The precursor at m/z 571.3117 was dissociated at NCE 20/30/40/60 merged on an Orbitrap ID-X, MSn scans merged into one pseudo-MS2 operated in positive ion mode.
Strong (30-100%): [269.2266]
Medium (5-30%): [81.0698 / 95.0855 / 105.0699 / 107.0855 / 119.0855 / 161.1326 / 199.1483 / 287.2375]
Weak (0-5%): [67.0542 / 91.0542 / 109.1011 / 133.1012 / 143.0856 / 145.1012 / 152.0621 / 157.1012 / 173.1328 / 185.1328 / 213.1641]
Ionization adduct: [M+H]+
Formula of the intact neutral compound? C29H46O11
Which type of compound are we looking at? Terpene glycosides
Top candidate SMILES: C=C1C(OC2OC(CO)C(O)C(O)C2O)CC2C(C)(C)C(O)CCC2(C)C1CCC(C)=CCOC(=O)CC(=O)O
